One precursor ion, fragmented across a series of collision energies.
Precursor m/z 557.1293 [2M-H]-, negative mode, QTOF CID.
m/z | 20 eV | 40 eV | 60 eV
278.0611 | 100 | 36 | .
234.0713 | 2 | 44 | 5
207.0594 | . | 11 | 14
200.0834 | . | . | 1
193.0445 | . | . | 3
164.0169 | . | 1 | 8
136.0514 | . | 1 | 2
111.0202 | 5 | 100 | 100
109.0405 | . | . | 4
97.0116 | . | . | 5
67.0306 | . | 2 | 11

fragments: 234.0713 C11H12N3OS-, 111.0202 C4H3N2O2-, 67.0306 C3H3N2-
formula: C12H13N3O3S
smiles: Cc1csc(C(=O)NCCn2cnc(C(=O)O)c2)c1
